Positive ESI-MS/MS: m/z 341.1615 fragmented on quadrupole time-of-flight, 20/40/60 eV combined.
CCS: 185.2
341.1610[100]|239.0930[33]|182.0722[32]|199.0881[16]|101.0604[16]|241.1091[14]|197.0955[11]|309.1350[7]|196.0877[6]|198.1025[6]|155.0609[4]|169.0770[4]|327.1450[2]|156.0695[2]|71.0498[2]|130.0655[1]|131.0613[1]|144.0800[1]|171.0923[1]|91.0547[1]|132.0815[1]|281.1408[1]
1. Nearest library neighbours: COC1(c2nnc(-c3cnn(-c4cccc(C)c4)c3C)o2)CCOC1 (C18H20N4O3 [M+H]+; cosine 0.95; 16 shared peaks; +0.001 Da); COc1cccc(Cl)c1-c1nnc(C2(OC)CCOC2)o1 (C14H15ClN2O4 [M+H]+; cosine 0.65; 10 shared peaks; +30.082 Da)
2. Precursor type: [M+H]+
3. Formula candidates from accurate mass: C17H28Cl2F2 (+1.8 ppm), C18H20N4O3 (+2.0 ppm), C15H27ClF2N2S (-2.7 ppm); 50 CHNOPSFCl formulas within 10 ppm
4. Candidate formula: C18H20N4O3
5. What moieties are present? methoxy, benzene ring, pyrazole
6. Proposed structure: Cc1ccccc1-n1ncc(-c2nnc(C3(OC)CCOC3)o2)c1C
7. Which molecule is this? 2-(3-methoxyoxolan-3-yl)-5-[5-methyl-1-(2-methylphenyl)-1H-pyrazol-4-yl]-1,3,4-oxadiazole
